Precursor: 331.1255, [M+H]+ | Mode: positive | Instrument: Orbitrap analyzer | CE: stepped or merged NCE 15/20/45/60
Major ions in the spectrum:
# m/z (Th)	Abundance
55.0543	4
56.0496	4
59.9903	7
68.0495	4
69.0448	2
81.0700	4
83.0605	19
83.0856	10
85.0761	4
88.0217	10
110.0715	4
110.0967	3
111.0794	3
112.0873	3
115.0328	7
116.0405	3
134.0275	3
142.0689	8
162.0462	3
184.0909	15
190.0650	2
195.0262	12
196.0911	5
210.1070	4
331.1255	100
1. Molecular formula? C13H22N4O2S2
2. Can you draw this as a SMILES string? CS(=O)(=O)N1CCN(c2nc(C3CCCCC3)ns2)CC1
